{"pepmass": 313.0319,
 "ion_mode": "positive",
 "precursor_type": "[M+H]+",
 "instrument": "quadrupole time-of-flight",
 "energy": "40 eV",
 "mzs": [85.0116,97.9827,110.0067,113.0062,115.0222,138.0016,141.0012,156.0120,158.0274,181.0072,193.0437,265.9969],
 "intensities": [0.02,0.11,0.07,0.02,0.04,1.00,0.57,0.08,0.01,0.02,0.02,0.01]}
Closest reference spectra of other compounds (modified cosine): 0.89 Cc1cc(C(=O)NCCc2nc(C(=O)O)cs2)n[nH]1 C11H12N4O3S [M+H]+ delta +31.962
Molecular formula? C12H12N2O4S2
SMILES: COc1csc(C(=O)NCCc2nc(C(=O)O)cs2)c1
